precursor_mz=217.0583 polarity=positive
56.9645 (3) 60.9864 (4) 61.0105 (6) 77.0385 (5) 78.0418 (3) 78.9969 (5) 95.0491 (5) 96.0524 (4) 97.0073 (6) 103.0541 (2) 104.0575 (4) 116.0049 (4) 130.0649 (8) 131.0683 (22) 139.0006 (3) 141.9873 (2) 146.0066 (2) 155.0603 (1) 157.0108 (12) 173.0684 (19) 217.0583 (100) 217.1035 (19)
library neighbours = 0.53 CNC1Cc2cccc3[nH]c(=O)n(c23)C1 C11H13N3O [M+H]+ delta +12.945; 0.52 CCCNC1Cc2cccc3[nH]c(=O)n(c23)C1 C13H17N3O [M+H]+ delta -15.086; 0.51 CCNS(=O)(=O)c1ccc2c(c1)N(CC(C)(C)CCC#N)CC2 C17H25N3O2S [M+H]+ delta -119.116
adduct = [M+Na]+
formula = C9H10N2O3
smiles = CN(C)C(=O)c1cccc(C(=O)O)n1
instrument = Orbitrap ID-X, MSn scans merged into one pseudo-MS2
collision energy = merged NCE 20/30/40/60
